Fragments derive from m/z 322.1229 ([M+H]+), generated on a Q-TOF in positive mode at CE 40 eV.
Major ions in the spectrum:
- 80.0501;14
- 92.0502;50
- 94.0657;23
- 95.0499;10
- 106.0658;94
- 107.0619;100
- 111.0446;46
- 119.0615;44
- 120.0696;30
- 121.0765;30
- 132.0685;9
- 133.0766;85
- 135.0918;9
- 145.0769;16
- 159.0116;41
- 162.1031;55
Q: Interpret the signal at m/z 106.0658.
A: C7H8N+
Q: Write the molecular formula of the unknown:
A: C15H19N3O3S
Q: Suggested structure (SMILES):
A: Cc1cc(S(=O)(=O)N2CCNCC2c2cccnc2)c(C)o1
Q: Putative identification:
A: 1-[(2,5-dimethylfuran-3-yl)sulfonyl]-2-(pyridin-3-yl)piperazine
